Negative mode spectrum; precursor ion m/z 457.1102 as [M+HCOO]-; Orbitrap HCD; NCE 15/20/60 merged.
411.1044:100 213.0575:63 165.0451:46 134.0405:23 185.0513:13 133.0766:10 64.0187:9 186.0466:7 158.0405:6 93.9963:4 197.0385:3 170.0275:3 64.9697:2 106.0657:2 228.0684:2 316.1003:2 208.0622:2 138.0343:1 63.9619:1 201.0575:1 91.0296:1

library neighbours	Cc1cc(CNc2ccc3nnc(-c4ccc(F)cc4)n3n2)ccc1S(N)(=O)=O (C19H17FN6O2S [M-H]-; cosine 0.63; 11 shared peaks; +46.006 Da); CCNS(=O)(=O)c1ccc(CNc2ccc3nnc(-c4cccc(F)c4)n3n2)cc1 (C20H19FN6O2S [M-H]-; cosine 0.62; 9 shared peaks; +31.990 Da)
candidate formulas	C19H17FN6O2S (+0.5 ppm), C9H21ClF3N8O3P (+1.2 ppm), C14H17F5N6OS (+3.7 ppm), C12H21ClF4N4O5 (-4.0 ppm); 108 CHNOPSFCl formulas within 5 ppm
formula	C19H17FN6O2S
fragments	411.1044 C19H16FN6O2S-, 93.9963 CH4NO2S-
groups	sulfonamide; benzene ring; aryl fluoride
smiles	c1ccc(-c2nnc3ccc(NCc4ccc(S(=O)(=O)NC)cc4)nn23)c(F)c1
